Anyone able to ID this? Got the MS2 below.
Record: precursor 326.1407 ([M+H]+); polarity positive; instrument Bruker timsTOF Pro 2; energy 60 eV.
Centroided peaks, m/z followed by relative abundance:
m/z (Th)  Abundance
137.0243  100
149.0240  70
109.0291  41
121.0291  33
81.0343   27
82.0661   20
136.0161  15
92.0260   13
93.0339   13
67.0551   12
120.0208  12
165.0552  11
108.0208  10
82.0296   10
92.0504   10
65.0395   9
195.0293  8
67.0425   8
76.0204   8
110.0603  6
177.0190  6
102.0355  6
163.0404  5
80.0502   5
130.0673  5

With [M+H]+ as the ion type, we get M = 326.1407 - 1.0073 = 325.1334.
Of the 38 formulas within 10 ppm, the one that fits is C16H20FNO5 (+2.7 ppm, RDBE 7).
Identify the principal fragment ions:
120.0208 C7H4O2+, loss of C9H17FNO3
93.0339 C6H5O+, loss of C10H16FNO4
92.0260 C6H4O+, loss of C10H17FNO4
82.0661 C5H8N+, loss of C11H13FO5
67.0551 C5H7+, loss of C11H14FNO5
Bond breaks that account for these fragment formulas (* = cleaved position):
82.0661 *C1CN(*)CC1C
Spectrum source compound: CCOc1cc(C(=O)N2CC(C)C(F)C2)ccc1OCC(=O)O, C16H20FNO5.
Stereoisomers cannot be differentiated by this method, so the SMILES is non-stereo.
